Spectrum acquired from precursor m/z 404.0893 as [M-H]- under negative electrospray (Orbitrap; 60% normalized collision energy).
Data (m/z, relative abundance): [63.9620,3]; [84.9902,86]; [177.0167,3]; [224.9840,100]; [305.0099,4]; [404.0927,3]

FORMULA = C16H18F3N3O4S
RDBE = 8
SMILES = c1cc(OC(F)(F)F)ccc1S(=O)(=O)Nc1cnn(CC2CCCCO2)c1
